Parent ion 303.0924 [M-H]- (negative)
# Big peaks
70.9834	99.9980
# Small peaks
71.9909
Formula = C14H16N4O2S
Rdbe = 9
Smiles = c1nnsc1NC(=O)NC(c1ccc(OC)cc1)C1CC1
Instrument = Bruker timsTOF Pro 2
Collision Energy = 60 eV
Ccs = 175.4
